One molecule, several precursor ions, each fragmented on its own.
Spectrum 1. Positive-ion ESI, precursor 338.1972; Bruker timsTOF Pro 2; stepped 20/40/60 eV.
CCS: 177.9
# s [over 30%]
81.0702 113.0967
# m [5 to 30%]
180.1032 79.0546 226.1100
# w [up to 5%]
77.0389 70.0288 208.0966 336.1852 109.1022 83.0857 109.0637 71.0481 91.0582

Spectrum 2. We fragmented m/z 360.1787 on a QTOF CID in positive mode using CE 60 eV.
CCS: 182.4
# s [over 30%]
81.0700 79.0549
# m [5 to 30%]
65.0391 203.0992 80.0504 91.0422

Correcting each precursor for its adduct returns 337.1899 from 338.1972 as [M+H]+; 337.1895 from 360.1787 as [M+Na]+.
1. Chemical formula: C18H27NO5
2. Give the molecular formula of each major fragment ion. from the [M+H]+ precursor, 226.1100 C11H16NO4+; 180.1032 C10H14NO2+; 113.0967 C7H13O+; 81.0702 C6H9+; 79.0546 C6H7+
3. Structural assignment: COC1CCCC(OC(=O)C(C)N2C(=O)C3CCCCC3C2=O)C1
